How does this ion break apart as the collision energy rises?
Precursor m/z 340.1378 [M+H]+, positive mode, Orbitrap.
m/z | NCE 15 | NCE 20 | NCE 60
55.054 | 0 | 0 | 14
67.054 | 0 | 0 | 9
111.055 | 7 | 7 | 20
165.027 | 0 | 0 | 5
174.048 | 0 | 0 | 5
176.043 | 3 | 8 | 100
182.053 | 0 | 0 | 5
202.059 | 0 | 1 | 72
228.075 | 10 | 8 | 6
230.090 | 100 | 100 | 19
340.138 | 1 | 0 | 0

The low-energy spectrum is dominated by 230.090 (C10H11F3N3+), the high-energy spectrum by 176.043 (C6H5F3N3+).
What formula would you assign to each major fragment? 230.090 C10H11F3N3+, 228.075 C10H9F3N3+, 202.059 C8H7F3N3+, 176.043 C6H5F3N3+, 111.055 C5H7N2O+, 55.054 C4H7+. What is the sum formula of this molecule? C15H16F3N5O. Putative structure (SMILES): Cc1cnc(OC2CCN(c3nccc(C(F)(F)F)n3)CC2)nc1.
